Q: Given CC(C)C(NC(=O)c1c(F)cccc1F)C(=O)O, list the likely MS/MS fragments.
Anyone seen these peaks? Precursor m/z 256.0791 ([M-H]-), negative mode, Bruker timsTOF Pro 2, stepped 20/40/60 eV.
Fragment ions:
256.0797	15	C12H12F2NO3-
192.0821	6	C11H11FNO-
149.0282	13	C8H4FNO-
142.0508	100	C6H8NO3-
113.0211	30	C6H3F2-
99.0446	7	C5H7O2-
95.0302	14	C6H4F-
93.0149	46	C6H2F-
75.0237	6	C6H3-
73.0109	2
73.0080	5	C6H-
68.0508	3	C4H6N-
